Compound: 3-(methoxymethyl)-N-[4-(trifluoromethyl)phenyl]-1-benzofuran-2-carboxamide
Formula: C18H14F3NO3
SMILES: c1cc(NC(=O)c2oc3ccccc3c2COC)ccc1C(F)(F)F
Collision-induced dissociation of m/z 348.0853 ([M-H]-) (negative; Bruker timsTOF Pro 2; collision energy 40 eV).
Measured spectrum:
| m/z | rel. int. | ion |
|---|---|---|
| 101.040 | 33 | C8H5- |
| 103.056 | 4 |  |
| 129.035 | 100 | C9H5O- |
| 131.050 | 2 | C9H7O- |
| 133.067 | 5 |  |
| 161.061 | 18 | C10H9O2- |
| 186.017 | 6 | C8H3F3NO- |
| 288.066 | 2 | C18H10NO3- |
Collision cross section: 179.4
